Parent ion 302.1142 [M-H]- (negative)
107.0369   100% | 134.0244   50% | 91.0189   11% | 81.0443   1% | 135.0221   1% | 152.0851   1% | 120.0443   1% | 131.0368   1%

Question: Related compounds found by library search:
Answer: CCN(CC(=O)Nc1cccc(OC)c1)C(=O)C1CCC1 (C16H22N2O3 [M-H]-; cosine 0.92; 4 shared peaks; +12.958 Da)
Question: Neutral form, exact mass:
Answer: 303.1219
Question: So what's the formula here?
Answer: C15H17N3O4
Question: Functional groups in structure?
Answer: carboxylic acid; amide; methoxy; benzene ring; pyrazole
Question: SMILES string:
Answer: COc1cc(C(=O)O)ccc1NC(=O)CCc1cnn(C)c1
Question: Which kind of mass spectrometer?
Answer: Bruker timsTOF Pro 2
Question: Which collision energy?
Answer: 60 eV
Question: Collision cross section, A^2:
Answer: 195.0
